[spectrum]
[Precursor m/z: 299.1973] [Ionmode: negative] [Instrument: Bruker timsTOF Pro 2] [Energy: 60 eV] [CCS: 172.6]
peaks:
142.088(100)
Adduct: [M-H]-
Formula: C15H28N2O4
Rdbe: 3
Groups: carboxylic acid, methoxy, urea, piperidine
Smiles: C(CC)(CC)(CNC(=O)N1CCC(C)C(C(=O)O)C1)OC
Name: 1-[(2-ethyl-2-methoxybutyl)carbamoyl]-4-methylpiperidine-3-carboxylic acid
